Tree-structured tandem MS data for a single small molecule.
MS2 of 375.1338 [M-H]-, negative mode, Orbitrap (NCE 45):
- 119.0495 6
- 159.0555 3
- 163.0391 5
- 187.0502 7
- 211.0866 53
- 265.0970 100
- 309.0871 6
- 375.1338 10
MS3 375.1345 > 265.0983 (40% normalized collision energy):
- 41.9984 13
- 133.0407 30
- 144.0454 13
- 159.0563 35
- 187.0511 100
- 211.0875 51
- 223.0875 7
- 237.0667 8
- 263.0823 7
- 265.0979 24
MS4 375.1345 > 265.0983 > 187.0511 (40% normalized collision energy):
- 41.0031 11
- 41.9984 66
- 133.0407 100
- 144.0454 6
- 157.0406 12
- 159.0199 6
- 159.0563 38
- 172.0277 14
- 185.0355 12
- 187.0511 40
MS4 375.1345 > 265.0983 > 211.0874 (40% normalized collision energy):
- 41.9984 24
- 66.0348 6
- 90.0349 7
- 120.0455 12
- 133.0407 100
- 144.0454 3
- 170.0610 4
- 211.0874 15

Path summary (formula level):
C22H19N2O4- -(C6H6O2)-> C16H13N2O2- -(C3H2O)-> C13H11N2O-
formula: C22H20N2O4
smiles: O=C(Nc1cccc(NC(=O)C2C3CC4OC(=O)C2C4C3)c1)c1ccccc1
name: 2-oxo-N-{3-[(phenylcarbonyl)amino]phenyl}hexahydro-2H-3,5-methanocyclopenta[b]furan-7-carboxamide
